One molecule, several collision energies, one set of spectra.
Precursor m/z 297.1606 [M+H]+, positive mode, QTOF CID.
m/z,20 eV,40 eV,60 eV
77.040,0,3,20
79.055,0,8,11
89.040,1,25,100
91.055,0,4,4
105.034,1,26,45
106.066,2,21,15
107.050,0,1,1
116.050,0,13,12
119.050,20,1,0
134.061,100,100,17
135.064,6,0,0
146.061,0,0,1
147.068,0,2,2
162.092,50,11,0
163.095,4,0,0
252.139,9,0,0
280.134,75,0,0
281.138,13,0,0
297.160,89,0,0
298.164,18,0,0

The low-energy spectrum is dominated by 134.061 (C8H8NO+), the high-energy spectrum by 89.040 (C7H5+).
1. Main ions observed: 280.134 C18H18NO2+, 162.092 C10H12NO+, 134.061 C8H8NO+, 119.050 C8H7O+, 116.050 C8H6N+, 106.066 C7H8N+, 105.034 C7H5O+, 89.040 C7H5+
2. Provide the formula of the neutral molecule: C18H20N2O2
3. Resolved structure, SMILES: C(N)c1ccc(C(=O)N2CC(C)Oc3cc(C)ccc32)cc1
